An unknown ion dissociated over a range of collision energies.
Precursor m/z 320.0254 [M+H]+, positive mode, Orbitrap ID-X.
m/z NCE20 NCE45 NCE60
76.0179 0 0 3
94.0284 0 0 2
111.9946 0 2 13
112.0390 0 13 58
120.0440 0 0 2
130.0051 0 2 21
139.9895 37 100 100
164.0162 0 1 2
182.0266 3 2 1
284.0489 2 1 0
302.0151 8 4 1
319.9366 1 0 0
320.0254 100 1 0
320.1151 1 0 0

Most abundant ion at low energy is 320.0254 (C14H11ClN3O2S+); at high energy it is 139.9895 (C6H3ClNO+).
Fragments: 139.9895 C6H3ClNO+; 111.9946 C5H3ClN+
Formula: C14H10ClN3O2S
Smiles: COc1ccc2nc(NC(=O)c3cccnc3Cl)sc2c1
Name: 2-chloro-N-(6-methoxy-1,3-benzothiazol-2-yl)nicotinamide
